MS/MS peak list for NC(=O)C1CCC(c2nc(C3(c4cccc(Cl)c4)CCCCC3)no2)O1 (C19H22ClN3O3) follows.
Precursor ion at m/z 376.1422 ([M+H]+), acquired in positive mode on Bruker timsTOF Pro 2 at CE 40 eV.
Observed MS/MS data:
strong (>30%): 125.0162 [C7H6Cl+] 235.1009 [C13H16ClN2+] 218.0741
medium (5-30%): 151.0318 [C9H8Cl+] 86.0610 [C4H8NO+] 81.0710 [C6H9+] 181.0539 193.0786 [C12H14Cl+]
weak (<5%): 114.0563 [C5H8NO2+] 285.1156 [C17H18ClN2+] 303.1269 [C17H20ClN2O+] 190.0425
CCS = 184.0
